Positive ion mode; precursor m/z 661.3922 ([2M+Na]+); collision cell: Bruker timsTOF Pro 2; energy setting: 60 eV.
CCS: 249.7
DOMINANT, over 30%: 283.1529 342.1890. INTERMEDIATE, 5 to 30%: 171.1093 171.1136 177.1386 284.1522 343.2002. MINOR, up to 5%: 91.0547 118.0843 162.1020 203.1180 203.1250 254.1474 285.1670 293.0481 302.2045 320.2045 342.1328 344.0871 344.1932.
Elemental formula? C16H25N5O2. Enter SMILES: c1(C2CC2)nnc(CN2CCCC(O)(CC(N)=O)C2)n1C1CC1.
